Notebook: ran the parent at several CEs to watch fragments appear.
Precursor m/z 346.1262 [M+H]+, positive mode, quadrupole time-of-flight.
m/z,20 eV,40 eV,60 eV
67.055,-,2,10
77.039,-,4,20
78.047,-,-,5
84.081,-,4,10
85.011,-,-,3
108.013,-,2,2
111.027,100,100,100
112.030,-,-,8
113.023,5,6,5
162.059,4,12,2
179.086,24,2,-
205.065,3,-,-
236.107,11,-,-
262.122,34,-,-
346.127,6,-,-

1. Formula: C14H23N3O3S2
2. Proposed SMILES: CC(c1cccs1)N(C)C(=O)NC1CCN(S(C)(=O)=O)CC1
